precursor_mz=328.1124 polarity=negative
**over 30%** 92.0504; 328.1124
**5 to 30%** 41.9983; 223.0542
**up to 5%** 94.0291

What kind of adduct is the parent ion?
[M-H]-
What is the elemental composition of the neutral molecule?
C17H19N3O2S
Elemental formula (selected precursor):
C17H18N3O2S-
Fragment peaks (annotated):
223.0542 C10H11N2O2S-; 92.0504 C6H6N-; 41.9983 CNO-
Which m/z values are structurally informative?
41.9983 = cyanate
Structure, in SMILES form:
O=C(NCCc1ccncc1)c1ccc(OC2CCSC2)nc1
Instrument:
Orbitrap ID-X, MSn scans merged into one pseudo-MS2
Collision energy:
merged NCE 20/30/40/60
